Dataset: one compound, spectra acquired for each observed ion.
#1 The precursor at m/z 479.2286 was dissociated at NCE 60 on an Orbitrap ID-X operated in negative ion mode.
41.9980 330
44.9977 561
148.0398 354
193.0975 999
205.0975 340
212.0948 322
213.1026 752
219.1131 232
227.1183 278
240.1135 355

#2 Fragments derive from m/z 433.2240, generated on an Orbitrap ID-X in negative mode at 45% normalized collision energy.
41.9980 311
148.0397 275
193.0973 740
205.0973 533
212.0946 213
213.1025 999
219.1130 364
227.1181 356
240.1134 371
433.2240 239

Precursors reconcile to 434.2304 from 479.2286 as [M+HCOO]-, 434.2313 from 433.2240 as [M-H]-.
Q: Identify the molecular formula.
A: C25H30N4O3
Q: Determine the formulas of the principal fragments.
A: from the [M+HCOO]- precursor, 240.1135 C14H14N3O-; 213.1026 C13H13N2O-; 205.0975 C11H13N2O2-; 193.0975 C10H13N2O2-; 148.0398 C8H6NO2-
Q: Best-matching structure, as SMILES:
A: COc1cccc(CNC(=O)CN2CCC3(CC2)N=C(c2ccc(C)c(C)c2)C(=O)N3)c1
